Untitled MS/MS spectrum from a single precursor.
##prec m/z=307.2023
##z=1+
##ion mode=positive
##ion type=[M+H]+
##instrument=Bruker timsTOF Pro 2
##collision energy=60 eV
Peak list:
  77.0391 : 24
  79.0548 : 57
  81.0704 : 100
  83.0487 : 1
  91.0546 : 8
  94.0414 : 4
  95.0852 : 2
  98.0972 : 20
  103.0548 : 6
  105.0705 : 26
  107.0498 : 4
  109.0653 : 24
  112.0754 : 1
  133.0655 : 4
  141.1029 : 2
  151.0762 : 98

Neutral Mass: 306.1943
Precursor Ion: C17H27N2O3+
Fragments: 151.0762 C9H11O2+, 105.0705 C8H9+, 81.0704 C6H9+, 79.0548 C6H7+, 77.0391 C6H5+
Formula: C17H26N2O3
Rdbe: 6
Smiles: C(NC(=O)c1cc(C(C)C)oc1C)C1CCN(C(C)=O)CC1
